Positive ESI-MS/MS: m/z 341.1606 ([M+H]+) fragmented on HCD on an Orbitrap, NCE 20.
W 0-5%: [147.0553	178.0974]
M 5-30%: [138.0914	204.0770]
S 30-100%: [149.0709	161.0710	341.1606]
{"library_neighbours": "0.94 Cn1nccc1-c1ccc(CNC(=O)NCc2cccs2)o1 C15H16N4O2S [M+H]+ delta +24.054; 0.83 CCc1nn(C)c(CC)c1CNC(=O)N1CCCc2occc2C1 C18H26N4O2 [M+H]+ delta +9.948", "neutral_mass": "340.1535", "formula": "C18H20N4O3", "smiles": "CCOc1ccccc1NC(=O)NCc1ccc(-c2ccnn2C)o1"}
